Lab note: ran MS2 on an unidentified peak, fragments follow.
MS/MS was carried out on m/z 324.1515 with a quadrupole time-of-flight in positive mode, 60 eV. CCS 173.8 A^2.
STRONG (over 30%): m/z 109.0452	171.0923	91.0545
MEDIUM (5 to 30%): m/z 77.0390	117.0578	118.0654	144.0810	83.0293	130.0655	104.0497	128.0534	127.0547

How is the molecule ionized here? [M+H]+. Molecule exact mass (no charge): 323.1434. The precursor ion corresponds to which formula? C19H19FN3O+. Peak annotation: 117.0578 C8H7N+; 109.0452 C7H6F+; 104.0497 C7H6N+; 91.0545 C7H7+; 77.0390 C6H5+. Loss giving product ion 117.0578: C11H12FN2O. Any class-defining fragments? 109.0452 = fluorobenzyl, 91.0545 = benzyl/tropylium, 77.0390 = phenyl. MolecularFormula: C19H18FN3O. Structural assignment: O=C(Cc1ccccc1F)NCCc1ccn(-c2ccccc2)n1. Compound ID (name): 2-(2-fluorophenyl)-N-[2-(1-phenyl-1H-pyrazol-3-yl)ethyl]acetamide.
